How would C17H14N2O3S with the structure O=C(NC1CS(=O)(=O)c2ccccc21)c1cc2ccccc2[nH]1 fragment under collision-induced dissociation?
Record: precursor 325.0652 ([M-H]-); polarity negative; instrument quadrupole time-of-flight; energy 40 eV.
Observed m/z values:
261.1023 9
243.0938 4
158.0674 5
158.0583 24
116.0565 43
116.0510 100
